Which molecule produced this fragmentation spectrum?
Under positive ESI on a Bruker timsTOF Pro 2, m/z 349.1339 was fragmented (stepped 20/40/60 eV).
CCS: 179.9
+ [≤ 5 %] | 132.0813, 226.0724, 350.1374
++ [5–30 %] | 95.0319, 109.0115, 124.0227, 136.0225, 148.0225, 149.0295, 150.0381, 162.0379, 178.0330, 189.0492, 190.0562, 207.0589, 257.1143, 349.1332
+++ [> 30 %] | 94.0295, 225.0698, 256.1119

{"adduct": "[M+H]+", "formula": "C16H20N4O3S", "smiles": "CNS(=O)(=O)c1ccccc1N1CCN(C(=O)c2ccc[nH]2)CC1", "name": "N-methyl-2-[4-(1H-pyrrole-2-carbonyl)piperazin-1-yl]benzene-1-sulfonamide"}
